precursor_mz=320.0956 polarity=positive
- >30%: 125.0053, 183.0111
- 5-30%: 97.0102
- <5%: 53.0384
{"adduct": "[M+H]+", "candidate_formulas": "C8H19ClFN5O3S (+0.6 ppm), C15H15FN3O2P (-0.8 ppm), C16H17NO4S (+1.5 ppm), C17H13N5S (-2.6 ppm), C11H15ClF5N3 (+2.7 ppm); 29 CHNOPSFCl formulas within 5 ppm", "formula": "C16H17NO4S", "fragments": "183.0111 C8H7O3S+, 125.0053 C6H5OS+, 97.0102 C5H5S+", "rdbe": "9", "smiles": "COc1ccc(C)cc1NC(=O)COC(=O)c1sccc1C", "instrument": "Orbitrap ID-X", "collision_energy": "NCE 15/20/60 merged"}
